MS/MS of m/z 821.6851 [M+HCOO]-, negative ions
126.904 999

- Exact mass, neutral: 776.6867
- Which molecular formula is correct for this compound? C15H11I4NO4
- How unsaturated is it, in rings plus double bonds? 9
- Proposed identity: L-thyroxine
- Which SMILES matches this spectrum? NC(Cc1cc(I)c(Oc2cc(I)c(O)c(I)c2)c(I)c1)C(=O)O
- Instrument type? Orbitrap ID-X
- Which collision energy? NCE 60%
